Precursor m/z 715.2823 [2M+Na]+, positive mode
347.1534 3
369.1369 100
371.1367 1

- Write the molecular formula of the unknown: C17H22N4O2S
- Instrument: Bruker timsTOF Pro 2
- Energy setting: 20/40/60 eV combined
- Collision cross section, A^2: 264.5
